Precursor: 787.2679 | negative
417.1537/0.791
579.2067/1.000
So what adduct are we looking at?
[M+HCOO]-
Molecular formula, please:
C34H46O18
Biosynthetic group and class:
Shikimates and Phenylpropanoids; Lignans
Inferred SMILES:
COc1cc(C2OCC3C(c4cc(OC)c(OC5OC(CO)C(O)C(O)C5O)c(OC)c4)OCC23)cc(OC)c1OC1OC(CO)C(O)C(O)C1O
Which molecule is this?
Liriodendrin
Instrument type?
Orbitrap ID-X
CE:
NCE 15
